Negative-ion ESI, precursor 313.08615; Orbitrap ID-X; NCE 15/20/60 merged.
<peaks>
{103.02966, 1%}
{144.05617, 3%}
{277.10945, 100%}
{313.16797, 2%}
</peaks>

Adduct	[M+Cl]-
Candidate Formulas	C16H14N4O (0.0 ppm), C10H19ClF4N2 (-1.9 ppm), C8H18N6O3S (+2.3 ppm), C13H15FN4O2 (-4.2 ppm), C11H14F4N4 (+4.6 ppm); 11 CHNOPSFCl formulas within 5 ppm
Formula	C16H14N4O
Smiles	O=C(NCc1ccccc1)c1cc(-c2ccncc2)n[nH]1
